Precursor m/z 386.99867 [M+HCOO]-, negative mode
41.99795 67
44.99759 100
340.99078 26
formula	C16H11BrN2O2
fragments	41.99795 CNO-
smiles	NC(=O)c1cc(Oc2ccc(Br)cc2)nc2ccccc12
instrument	Orbitrap ID-X
collision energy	NCE 20
